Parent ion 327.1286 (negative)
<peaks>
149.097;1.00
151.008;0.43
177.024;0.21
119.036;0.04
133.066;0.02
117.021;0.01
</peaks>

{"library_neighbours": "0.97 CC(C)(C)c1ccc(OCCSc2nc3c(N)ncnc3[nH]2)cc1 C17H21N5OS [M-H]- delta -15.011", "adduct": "[M-H]-", "formula": "C17H20N4OS", "smiles": "Cc1ccc(C(C)C)c(OCCSc2ncnc3nc[nH]c23)c1", "instrument": "Orbitrap ID-X", "collision_energy": "60% (normalized)"}
